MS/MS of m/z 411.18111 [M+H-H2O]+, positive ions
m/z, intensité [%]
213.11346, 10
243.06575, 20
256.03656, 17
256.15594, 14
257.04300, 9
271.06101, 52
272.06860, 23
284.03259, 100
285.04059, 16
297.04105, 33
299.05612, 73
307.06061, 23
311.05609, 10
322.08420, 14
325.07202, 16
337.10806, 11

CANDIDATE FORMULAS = C17H26ClFN8O2 (-1.7 ppm), C24H28O7 (+2.1 ppm), C22H33FO3S2 (-2.6 ppm), C18H29N4O6P (+4.5 ppm), C23H23F3N4O (+4.7 ppm); 73 CHNOPSFCl formulas within 5 ppm
FORMULA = C24H28O7
NAME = Garcinone d
SMILES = COc1c(O)cc2oc3cc(O)c(CC=C(C)C)c(O)c3c(=O)c2c1CCC(C)(C)O
MAIN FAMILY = Clusiaceae
INSTRUMENT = Orbitrap ID-X
COLLISION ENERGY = 60% (normalized)
